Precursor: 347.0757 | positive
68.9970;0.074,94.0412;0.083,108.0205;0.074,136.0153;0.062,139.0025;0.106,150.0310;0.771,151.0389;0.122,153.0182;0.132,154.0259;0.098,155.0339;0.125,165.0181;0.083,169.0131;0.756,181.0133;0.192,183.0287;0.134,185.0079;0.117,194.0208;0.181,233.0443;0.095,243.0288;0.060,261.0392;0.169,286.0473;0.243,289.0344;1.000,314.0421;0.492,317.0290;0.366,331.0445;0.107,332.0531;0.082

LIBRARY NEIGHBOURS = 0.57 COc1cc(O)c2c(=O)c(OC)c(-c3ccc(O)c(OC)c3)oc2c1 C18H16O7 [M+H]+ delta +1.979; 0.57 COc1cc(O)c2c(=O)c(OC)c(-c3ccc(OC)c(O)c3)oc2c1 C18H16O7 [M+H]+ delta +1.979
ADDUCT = [M+H]+
NEUTRAL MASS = 346.0689
FORMULA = C17H14O8
CLASS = Phenylpropanoids and polyketides / Flavonoids
NP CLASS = Shikimates and Phenylpropanoids; Flavonoids
SMILES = Oc1cc(O)c(OC)c2oc(-c3c(O)ccc(O)c3OC)cc(=O)c12
NAME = Ganhuangenin
REPORTED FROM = Scutellaria baicalensis, Scutellaria viscidula and others
INSTRUMENT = Orbitrap ID-X
COLLISION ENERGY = 60% (normalized)
